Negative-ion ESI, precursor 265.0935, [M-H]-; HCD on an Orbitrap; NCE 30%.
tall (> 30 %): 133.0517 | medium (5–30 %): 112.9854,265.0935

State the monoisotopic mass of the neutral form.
266.1015
What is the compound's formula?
C11H14N4O4
What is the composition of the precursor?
C11H13N4O4-
Compound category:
Nucleosides, nucleotides, and analogues > Pyrrolopyrimidine nucleosides and nucleotides
Which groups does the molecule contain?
alcohol, pyrimidine
So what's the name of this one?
tubercidin
Structure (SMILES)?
Nc1ncnc2c1ccn2C1OC(CO)C(O)C1O
